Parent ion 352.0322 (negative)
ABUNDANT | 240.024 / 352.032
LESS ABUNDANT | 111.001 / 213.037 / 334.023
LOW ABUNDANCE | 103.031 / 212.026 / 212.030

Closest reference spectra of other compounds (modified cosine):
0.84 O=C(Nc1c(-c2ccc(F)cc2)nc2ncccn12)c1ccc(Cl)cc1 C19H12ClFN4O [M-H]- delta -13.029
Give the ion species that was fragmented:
[M-H]-
Formula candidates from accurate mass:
C18H12ClN3OS (+1.5 ppm), C23H9ClFN (-3.6 ppm), C8H18ClFN3O5PS (+4.9 ppm), C10H19Cl2FNO5P (+9.3 ppm); 123 CHNOPSFCl formulas within 10 ppm
Identify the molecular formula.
C18H12ClN3OS
Report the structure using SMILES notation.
O=C(Nc1c(-c2cccs2)nc2ccccn12)c1ccc(Cl)cc1
Instrument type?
Bruker timsTOF Pro 2
Which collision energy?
40 eV
Collision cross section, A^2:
182.8
